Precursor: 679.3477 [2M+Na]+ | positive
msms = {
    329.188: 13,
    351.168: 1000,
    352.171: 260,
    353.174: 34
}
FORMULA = C19H24N2O3
FRAGMENTS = 351.168 C19H24N2NaO3+
INSTRUMENT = Bruker timsTOF Pro 2
COLLISION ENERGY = stepped 20/40/60 eV
CCS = 257.5
